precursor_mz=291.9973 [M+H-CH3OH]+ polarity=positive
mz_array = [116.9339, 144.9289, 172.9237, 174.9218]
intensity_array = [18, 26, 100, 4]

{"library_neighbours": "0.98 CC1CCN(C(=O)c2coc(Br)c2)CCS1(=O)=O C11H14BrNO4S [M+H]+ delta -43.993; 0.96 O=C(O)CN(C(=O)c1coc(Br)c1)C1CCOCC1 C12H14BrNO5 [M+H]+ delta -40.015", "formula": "C14H14BrNO3", "fragments": "172.9237 C5H2BrO2+; 144.9289 C4H2BrO+; 116.9339 C3H2Br+", "smiles": "C(=O)(NCC(OC)c1ccccc1)c1coc(Br)c1", "instrument": "Bruker timsTOF Pro 2", "collision_energy": "40 eV", "ccs": "166.7"}
